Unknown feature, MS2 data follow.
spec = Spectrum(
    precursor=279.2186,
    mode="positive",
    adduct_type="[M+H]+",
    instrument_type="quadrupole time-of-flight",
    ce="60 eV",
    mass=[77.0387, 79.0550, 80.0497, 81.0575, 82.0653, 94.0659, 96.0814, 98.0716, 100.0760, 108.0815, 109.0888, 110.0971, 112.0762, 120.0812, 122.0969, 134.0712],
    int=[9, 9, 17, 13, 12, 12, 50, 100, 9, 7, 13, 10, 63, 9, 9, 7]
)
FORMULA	C15H26N4O
SMILES	CCC=CCCN1CCCC(O)(Cc2nncn2C)C1
